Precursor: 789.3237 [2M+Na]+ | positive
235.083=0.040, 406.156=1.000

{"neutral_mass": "383.1667", "formula": "C21H25N3O2S", "fragments": "406.156 C21H25N3NaO2S+", "instrument": "Bruker timsTOF Pro 2", "collision_energy": "40 eV", "ccs": "273.7"}
